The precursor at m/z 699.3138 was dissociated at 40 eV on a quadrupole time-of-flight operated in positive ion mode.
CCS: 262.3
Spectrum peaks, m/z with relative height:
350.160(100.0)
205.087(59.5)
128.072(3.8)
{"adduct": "[2M+H]+", "formula": "C18H23NO6", "precursor_ion": "C36H47N2O12+", "groups": "carboxylic acid; amide; benzene ring; morpholine", "smiles": "O=C(O)CC1CN(C(=O)c2cccc(OCC3CCCO3)c2)CCO1"}
